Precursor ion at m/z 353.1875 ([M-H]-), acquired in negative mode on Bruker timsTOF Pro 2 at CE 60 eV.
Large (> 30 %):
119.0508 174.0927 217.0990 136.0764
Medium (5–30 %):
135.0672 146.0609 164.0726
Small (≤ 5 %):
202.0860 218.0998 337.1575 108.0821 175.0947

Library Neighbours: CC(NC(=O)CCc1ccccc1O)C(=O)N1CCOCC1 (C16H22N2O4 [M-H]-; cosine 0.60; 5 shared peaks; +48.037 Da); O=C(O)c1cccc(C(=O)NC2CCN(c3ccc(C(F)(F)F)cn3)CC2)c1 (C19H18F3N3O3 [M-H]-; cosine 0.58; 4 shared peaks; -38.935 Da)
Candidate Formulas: C21H26N2O3 (+1.2 ppm), C17H30F3O2P (+3.5 ppm), C20H31ClO3 (-3.9 ppm); 44 CHNOPSFCl formulas within 10 ppm
Formula: C21H26N2O3
Fragments: 217.0990 C12H13N2O2-; 174.0927 C11H12NO-; 119.0508 C8H7O-
Groups: amide, methoxy, benzene ring, pyridine, piperidine
Smiles: COc1cccc(C2CCN(C(=O)c3cc(O)nc(C(C)C)c3)CC2)c1
